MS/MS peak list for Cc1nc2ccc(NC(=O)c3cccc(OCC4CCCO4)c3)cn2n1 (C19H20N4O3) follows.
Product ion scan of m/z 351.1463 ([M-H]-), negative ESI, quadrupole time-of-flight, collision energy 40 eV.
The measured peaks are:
strong (>30%): 266.081 92.027 265.073 [C14H9N4O2-] 351.147 [C19H19N4O3-]
medium (5-30%): 173.047 [C8H5N4O-]
weak (<5%): 224.083
CCS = 195.7
